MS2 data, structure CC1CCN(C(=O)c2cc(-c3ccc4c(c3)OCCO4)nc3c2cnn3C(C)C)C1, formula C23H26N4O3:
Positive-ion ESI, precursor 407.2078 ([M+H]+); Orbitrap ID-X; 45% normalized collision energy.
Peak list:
69.0697   3
84.0806   3
252.0770   8
254.0926   16
280.0721   6
282.0879   4
294.1240   7
309.1351   7
365.1608   100
407.2081   5
